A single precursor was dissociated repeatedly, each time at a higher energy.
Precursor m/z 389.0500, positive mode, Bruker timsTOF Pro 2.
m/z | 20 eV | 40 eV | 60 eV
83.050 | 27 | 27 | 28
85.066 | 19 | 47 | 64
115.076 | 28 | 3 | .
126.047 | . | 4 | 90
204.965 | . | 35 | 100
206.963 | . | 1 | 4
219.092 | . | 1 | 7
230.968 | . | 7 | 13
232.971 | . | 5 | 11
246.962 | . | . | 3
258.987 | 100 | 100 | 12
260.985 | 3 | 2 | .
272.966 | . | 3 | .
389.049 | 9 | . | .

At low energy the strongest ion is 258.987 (C12H8BrN2+), but at high energy 204.965 (C10H6Br+) outgrows it.
1. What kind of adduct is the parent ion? [M+H]+
2. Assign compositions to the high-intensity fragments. 258.987 C12H8BrN2+, 204.965 C10H6Br+, 126.047 C10H6+, 115.076 C6H11O2+, 85.066 C5H9O+, 83.050 C5H7O+
3. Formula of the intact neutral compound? C18H17BrN2O3
4. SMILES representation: COC(c1nc(-c2cc(Br)c3ccccc3c2)no1)C1CCOC1
5. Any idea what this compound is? 3-(4-bromonaphthalen-2-yl)-5-[methoxy(oxolan-3-yl)methyl]-1,2,4-oxadiazole
